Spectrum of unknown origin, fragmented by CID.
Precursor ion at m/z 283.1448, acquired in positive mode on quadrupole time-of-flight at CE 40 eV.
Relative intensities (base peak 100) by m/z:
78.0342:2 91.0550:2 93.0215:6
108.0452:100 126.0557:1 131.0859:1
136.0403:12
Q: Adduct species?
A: [M+H]+
Q: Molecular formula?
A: C17H18N2O2
Q: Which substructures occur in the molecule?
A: amide, methoxy, benzene ring, pyridine, pyrrolidine
Q: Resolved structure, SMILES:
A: COc1ccc(C(=O)N2CCC(c3ccccc3)C2)nc1
